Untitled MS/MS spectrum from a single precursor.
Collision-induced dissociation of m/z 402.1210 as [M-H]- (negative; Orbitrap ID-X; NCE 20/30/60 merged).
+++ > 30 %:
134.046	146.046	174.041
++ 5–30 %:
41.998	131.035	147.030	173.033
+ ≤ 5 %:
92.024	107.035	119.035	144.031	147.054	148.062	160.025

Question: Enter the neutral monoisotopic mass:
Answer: 403.1281
Question: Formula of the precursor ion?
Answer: C21H16N5O4-
Question: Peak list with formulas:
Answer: 41.998 CNO-
Question: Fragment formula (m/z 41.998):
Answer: CNO-
Question: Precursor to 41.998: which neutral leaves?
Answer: C20H16N4O3
Question: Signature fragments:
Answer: 41.998 = cyanate
Question: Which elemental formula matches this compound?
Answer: C21H17N5O4
Question: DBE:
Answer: 16
Question: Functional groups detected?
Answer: carboxylic acid, carbamate, benzene ring, imidazole, pyrimidine
Question: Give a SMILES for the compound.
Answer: c12ncn(CC(=O)O)c1ncnc2NC(=O)OC(c1ccccc1)c1ccccc1
